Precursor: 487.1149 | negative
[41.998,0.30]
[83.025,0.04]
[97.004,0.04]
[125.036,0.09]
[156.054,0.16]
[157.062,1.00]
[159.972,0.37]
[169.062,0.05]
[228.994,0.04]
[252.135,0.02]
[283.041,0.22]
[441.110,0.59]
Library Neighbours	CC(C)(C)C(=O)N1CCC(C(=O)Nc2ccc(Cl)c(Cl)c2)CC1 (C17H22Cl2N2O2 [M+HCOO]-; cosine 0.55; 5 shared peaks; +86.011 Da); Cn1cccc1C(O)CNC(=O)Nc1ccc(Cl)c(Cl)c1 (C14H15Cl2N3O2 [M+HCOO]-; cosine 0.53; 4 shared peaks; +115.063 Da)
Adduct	[M+HCOO]-
Formula	C19H24Cl2N4O4
Fragments	441.110 C19H23Cl2N4O4-; 283.041 C13H13Cl2N2O-; 159.972 C6H4Cl2N-; 157.062 C6H9N2O3-; 41.998 CNO-
Diagnostic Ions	41.998 = cyanate
Rdbe	9
Groups	amide, imide, methoxy, tertiary amine, urea, benzene ring, piperidine
Smiles	COCCN1C(=O)CN(C2CCN(CC(=O)Nc3ccc(Cl)c(Cl)c3)CC2)C1=O
Instrument	Orbitrap ID-X, MSn scans merged into one pseudo-MS2
Collision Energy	NCE 15/20/40/60 merged
